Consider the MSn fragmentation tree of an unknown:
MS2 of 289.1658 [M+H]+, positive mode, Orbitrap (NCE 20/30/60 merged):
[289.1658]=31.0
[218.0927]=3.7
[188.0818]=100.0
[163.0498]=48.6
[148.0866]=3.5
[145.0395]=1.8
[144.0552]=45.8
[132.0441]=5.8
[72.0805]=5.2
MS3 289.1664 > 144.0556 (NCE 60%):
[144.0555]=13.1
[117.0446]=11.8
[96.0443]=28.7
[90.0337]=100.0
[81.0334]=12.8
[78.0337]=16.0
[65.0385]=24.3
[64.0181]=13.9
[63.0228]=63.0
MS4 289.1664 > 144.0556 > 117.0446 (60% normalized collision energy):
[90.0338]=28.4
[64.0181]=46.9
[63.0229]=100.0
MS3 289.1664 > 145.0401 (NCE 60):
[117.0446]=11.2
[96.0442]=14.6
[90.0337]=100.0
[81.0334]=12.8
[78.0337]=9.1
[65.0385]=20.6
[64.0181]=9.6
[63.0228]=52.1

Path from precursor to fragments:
C15H21N4O2+ -(C7H15NO2)-> C8H6N3+ -(CHN)-> C7H5N2+
C15H21N4O2+ -(C7H16N2O)-> C8H5N2O+
1. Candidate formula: C15H20N4O2
2. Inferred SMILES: CC1COCCN1CCNC(=O)c1cn2ccccc2n1
